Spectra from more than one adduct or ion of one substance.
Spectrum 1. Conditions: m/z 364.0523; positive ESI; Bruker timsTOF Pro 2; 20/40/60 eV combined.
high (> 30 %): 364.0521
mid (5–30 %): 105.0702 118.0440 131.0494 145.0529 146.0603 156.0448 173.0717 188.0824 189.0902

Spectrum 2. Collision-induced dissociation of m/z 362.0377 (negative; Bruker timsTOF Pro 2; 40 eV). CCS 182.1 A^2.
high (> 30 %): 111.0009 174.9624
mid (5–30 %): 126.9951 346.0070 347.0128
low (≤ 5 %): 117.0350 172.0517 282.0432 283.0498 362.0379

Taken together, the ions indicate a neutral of 363.0450 from 364.0523 as [M+H]+, 363.0450 from 362.0377 as [M-H]-.
From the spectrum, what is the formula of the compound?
C16H14ClN3O3S
Note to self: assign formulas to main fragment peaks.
from the [M-H]- precursor, 347.0128 C15H10ClN3O3S-; 346.0070 C15H9ClN3O3S-; 174.9624 C6H4ClO2S-; 172.0517 C9H6N3O-; 111.0009 C6H4Cl-
Name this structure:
3-chloro-N-[3-(2-methoxyphenyl)-1H-pyrazol-5-yl]benzene-1-sulfonamide
Identify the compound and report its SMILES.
COc1ccccc1-c1cc(NS(=O)(=O)c2cccc(Cl)c2)[nH]n1
